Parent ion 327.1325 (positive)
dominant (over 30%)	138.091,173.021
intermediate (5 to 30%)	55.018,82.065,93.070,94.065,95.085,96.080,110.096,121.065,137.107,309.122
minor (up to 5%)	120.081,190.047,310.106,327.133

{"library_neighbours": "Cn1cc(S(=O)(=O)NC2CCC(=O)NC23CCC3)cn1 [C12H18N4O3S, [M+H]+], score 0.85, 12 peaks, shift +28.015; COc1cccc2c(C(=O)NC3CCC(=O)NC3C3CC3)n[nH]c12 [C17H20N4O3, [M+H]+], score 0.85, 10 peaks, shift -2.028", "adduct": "[M+H]+", "candidate_formulas": "C7H19F4N6O2P (+2.8 ppm), C11H23N2O7P (+2.9 ppm), C16H17F3N2O2 (+3.1 ppm), C10H19F5N2O4 (-3.9 ppm), C9H20FN6O4P (-4.7 ppm); 31 CHNOPSFCl formulas within 5 ppm", "formula": "C16H17F3N2O2", "precursor_ion": "C16H18F3N2O2+", "fragments": "309.122 C16H16F3N2O+, 173.021 C8H4F3O+, 121.065 C8H9O+, 95.085 C7H11+, 94.065 C6H8N+", "neutral_losses": "H2O (water) to 309.122", "rdbe": "8", "smiles": "O=C1CCC(NC(=O)c2cccc(C(F)F)c2F)C2(CCC2)N1", "name": "3-(difluoromethyl)-2-fluoro-N-{6-oxo-5-azaspiro[3.5]nonan-9-yl}benzamide", "instrument": "Orbitrap ID-X", "collision_energy": "NCE 30%"}
